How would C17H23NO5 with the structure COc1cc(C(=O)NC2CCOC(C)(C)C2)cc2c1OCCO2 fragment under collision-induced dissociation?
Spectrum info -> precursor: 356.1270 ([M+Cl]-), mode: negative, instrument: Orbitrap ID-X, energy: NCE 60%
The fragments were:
m/z 41.9981 = 22%, 44.9978 = 14%, 79.0549 = 15%, 93.0342 = 5%, 107.0501 = 7%, 120.0579 = 10%, 121.0656 = 19%, 122.0612 = 4%, 124.0766 = 18%, 126.0923 = 6%, 142.0873 = 54%, 175.1130 = 21%, 176.1092 = 4%, 186.1300 = 4%, 196.1144 = 10%, 202.1237 = 12%, 204.1396 = 100%, 224.1459 = 23%
